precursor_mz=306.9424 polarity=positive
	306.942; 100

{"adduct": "[M+H]+", "formula": "C13H7BrO2S", "instrument": "Orbitrap ID-X", "collision_energy": "20% (normalized)"}
